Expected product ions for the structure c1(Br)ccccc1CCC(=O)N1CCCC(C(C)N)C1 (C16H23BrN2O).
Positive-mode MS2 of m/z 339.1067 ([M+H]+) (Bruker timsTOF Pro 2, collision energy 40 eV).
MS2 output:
84.081 4
103.055 4
104.062 26
112.113 96
168.966 19
182.981 100
322.081 8
